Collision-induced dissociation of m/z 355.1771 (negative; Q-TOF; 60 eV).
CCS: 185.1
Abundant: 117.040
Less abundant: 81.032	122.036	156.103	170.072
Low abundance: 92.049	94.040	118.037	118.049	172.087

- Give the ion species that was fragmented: [M-H]-
- Mass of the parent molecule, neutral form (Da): 356.1848
- Assign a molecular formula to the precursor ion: C19H23N4O3-
- Give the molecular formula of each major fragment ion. 170.072 C10H8N3-; 156.103 C8H14NO2-; 122.036 C5H4N3O-; 94.040 C4H4N3-
- m/z 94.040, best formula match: C4H4N3-
- Product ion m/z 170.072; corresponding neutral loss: C9H15NO3
- what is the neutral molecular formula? C19H24N4O3
- Calculate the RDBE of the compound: 10
- What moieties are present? carboxylic acid; amide; benzene ring; piperidine
- Resolved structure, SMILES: O=C(O)CCC1CCCN(C(=O)CCc2nncn2-c2ccccc2)C1
- Substance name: 3-{1-[3-(4-phenyl-4H-1,2,4-triazol-3-yl)propanoyl]piperidin-3-yl}propanoic acid
